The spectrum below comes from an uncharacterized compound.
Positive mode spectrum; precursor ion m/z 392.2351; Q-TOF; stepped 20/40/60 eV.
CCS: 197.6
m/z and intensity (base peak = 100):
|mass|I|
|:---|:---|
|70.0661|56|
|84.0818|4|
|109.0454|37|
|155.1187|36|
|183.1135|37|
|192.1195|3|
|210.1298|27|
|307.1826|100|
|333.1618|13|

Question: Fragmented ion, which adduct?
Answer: [M+H]+
Question: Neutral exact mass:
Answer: 391.2271
Question: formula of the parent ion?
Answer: C21H31FN3O3+
Question: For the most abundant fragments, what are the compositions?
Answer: 333.1618 C18H22FN2O3+; 307.1826 C17H24FN2O2+; 210.1298 C12H17FNO+; 192.1195 C12H15FN+; 155.1187 C8H15N2O+; 109.0454 C7H6F+; 84.0818 C5H10N+; 70.0661 C4H8N+
Question: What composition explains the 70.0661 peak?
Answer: C4H8N+
Question: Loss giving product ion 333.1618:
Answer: C3H9N
Question: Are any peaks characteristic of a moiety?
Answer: 109.0454 = fluorobenzyl, 84.0818 = tetrahydropyridinium (piperidine type), 70.0661 = pyrrolinium (proline/pyrrolidine immonium)
Question: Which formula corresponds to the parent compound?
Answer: C21H30FN3O3
Question: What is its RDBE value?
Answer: 8
Question: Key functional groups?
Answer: amide, urea, benzene ring, piperidine, pyrrolidine, aryl fluoride
Question: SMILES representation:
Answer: CC(C)NC(=O)N1CCCC1C(=O)N1CCC(OCc2ccc(F)cc2)CC1
